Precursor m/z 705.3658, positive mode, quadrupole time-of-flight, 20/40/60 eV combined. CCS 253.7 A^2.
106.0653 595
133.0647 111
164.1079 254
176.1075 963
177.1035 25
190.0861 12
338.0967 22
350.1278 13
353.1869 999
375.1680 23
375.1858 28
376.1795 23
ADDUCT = [2M+H]+
FORMULA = C21H24N2O3
PRECURSOR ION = C42H49N4O6+
SMILES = CC(C)C(=O)Nc1ccc(CNC(=O)C2OCCc3ccccc32)cc1
NAME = N-{[4-(2-methylpropanamido)phenyl]methyl}-3,4-dihydro-1H-2-benzopyran-1-carboxamide
